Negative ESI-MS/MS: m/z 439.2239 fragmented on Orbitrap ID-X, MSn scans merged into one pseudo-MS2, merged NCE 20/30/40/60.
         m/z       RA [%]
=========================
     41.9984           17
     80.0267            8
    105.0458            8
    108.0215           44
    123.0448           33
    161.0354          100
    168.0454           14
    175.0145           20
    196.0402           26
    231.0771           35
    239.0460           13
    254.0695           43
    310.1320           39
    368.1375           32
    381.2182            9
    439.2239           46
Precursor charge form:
[M-H]-
Candidate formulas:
C21H28F4N6 (0.0 ppm), C25H32N2O5 (+0.1 ppm), C24H38FO2PS (-0.5 ppm), C18H35ClF2N6S (+2.6 ppm), C28H31F3O (-3.5 ppm); 49 CHNOPSFCl formulas within 5 ppm
What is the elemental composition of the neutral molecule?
C25H32N2O5
Annotate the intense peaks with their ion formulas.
368.1375 C20H20N2O5-; 310.1320 C18H18N2O3-; 254.0695 C14H10N2O3-; 231.0771 C12H11N2O3-; 168.0454 C11H6NO-; 123.0448 C7H7O2-; 108.0215 C6H4O2-; 41.9984 CNO-
Annotation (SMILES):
COc1cccc(OCC(=O)Nc2ccc3c(c2)N(CCC(C)C)C(=O)C(C)(C)CO3)c1
